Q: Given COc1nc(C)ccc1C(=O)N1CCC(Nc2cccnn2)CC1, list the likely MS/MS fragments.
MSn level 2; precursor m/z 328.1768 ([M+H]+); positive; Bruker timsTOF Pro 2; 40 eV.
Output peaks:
dominant, above 30% of base peak: 150.0554 [C8H8NO2+]
intermediate, 5-30%: 92.0499 [C6H6N+], 120.0447 [C7H6NO+], 136.0395 [C7H6NO2+]
minor, below 5%: 82.0656 [C5H8N+], 94.0657 [C6H8N+], 110.0719 [C5H8N3+], 193.1451
Collision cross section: 174.0
